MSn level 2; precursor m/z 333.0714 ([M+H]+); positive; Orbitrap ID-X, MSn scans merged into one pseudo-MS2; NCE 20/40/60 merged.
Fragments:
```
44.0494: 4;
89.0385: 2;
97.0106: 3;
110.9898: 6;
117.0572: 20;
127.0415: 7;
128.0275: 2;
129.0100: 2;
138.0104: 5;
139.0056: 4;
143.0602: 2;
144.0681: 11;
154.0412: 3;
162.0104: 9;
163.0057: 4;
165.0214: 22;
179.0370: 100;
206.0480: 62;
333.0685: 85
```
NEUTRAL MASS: 332.0631
PRECURSOR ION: C16H14FN2O3S+
FRAGMENTS: 139.0056 C9HNO+, 110.9898 C5H3OS+, 97.0106 C5H5S+
FORMULA: C16H13FN2O3S
RDBE: 11
GROUPS: sulfone, benzene ring, aryl fluoride
SMILES: Cc1ccc(-c2noc(CS(=O)(=O)c3ccc(F)cc3)n2)cc1
